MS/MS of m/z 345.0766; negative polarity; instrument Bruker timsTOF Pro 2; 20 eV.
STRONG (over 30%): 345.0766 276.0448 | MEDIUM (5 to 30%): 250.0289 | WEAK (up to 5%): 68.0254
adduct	[M-H]-
formula	C14H14N6O3S
groups	ester, methoxy, thioether, pyridine, pyrimidine
smiles	COC(=O)c1cc(C)nc2nc(SCCn3cncn3)[nH]c(=O)c12
name	methyl 7-methyl-4-oxo-2-{[2-(1H-1,2,4-triazol-1-yl)ethyl]sulfanyl}-3H,4H-pyrido[2,3-d]pyrimidine-5-carboxylate
